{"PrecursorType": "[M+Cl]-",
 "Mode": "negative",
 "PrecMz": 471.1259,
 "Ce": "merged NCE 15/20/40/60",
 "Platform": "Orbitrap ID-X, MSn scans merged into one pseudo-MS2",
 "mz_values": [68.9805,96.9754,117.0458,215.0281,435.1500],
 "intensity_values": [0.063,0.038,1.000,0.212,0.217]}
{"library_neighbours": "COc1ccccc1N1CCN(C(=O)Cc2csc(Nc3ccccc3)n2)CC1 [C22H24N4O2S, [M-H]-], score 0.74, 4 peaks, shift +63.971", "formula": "C23H24N4O3S", "precursor_ion": "C23H24ClN4O3S-", "fragments": "435.1500 C23H23N4O3S-, 215.0281 C11H7N2OS-, 68.9805 C3HS-", "neutral_losses": "ClH (hydrogen chloride) to 435.1500", "rdbe": "14", "smiles": "O=C(Cc1csc(Nc2ccccc2)n1)N1CCN(Cc2ccc3c(c2)OCO3)CC1"}
